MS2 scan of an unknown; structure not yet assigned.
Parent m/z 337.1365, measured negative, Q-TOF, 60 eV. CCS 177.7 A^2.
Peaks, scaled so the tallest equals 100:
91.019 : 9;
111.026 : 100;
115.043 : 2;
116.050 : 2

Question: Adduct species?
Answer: [M-H]-
Question: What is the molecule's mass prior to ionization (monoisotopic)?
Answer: 338.1431
Question: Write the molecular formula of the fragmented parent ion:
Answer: C20H18FN2O2-
Question: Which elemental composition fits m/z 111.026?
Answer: C6H4FO-
Question: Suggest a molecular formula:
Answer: C20H19FN2O2
Question: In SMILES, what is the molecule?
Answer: c1cc2cccc(C(=O)N3CCCC3COc3ccc(F)cc3)c2[nH]1
